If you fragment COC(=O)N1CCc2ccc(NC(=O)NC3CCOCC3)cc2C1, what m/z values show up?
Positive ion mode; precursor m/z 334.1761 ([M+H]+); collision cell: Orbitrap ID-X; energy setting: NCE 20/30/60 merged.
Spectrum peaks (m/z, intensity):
+++, above 30% of base peak: 102.0910
++, 5-30%: 43.0177, 57.0696, 67.0539, 85.0645, 233.0919, 334.1760
+, below 5%: 175.0865
